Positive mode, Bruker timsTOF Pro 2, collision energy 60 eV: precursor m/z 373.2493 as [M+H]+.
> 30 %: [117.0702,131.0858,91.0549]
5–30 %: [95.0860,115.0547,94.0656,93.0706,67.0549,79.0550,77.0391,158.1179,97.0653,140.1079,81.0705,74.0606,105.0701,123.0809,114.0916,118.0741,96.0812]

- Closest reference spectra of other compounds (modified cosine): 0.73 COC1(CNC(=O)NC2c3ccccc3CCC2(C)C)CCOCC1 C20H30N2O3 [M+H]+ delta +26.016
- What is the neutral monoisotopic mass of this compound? 372.2413
- what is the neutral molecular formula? C22H32N2O3
- Parent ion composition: C22H33N2O3+
- Rings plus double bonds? 8
- What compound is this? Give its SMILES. CC(C)C1CC(CNC(=O)NC2CCOC3(CCOC3)C2)c2ccccc21
